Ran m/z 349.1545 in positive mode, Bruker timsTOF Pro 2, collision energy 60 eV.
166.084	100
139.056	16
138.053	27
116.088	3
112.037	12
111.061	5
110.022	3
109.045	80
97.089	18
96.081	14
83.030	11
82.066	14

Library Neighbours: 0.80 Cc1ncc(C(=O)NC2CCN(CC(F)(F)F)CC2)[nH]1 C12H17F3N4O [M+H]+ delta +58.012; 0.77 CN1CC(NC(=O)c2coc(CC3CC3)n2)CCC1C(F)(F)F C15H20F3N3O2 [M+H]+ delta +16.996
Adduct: [M+H]+
Candidate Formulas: C12H22FN6O3P (-0.8 ppm), C12H26ClFN2O6 (+2.5 ppm), C16H20F4N2O2 (+3.3 ppm), C16H29ClN2S2 (+3.3 ppm); 67 CHNOPSFCl formulas within 10 ppm
Formula: C16H20F4N2O2
Fragments: 166.084 C7H11F3N+; 139.056 C8H8FO+; 138.053 C5H7F3N+; 109.045 C7H6F+; 97.089 C6H11N+
Diagnostic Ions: 109.045 = fluorobenzyl
Smiles: CN1CC(NC(=O)Cc2cc(F)ccc2OC)CCC1C(F)(F)F
